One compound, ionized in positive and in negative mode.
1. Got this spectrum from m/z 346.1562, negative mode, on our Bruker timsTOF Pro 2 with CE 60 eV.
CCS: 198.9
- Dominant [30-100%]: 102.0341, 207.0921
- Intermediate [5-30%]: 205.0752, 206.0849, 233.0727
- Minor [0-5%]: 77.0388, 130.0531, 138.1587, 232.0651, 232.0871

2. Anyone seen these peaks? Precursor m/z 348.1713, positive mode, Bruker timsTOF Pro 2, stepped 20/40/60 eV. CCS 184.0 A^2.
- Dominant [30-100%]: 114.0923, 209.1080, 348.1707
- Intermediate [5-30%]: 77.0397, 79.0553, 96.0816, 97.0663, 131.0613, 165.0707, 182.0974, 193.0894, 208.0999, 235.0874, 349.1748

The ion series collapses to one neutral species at 347.1635 from 346.1562 as [M-H]-; 347.1640 from 348.1713 as [M+H]+.
FORMULA: C21H21N3O2
FRAGMENTS: from the [M+H]+ precursor, 209.1080 C14H13N2+; 193.0894 C14H11N+; 114.0923 C6H12NO+; 97.0663 C6H9O+; 79.0553 C6H7+
SMILES: c1cccc(-c2[nH]c3ccccc3c2NC(=O)NC2CC3CCC2O3)c1
